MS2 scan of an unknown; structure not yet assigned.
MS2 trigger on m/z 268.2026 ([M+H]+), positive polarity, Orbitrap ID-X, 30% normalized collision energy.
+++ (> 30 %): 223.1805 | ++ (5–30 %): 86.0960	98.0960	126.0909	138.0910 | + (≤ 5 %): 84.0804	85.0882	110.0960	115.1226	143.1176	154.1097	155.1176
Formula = C14H25N3O2
Smiles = C(NC(C)(C(N)=O)C(C)C)c1nc(C(C)(C)C)co1
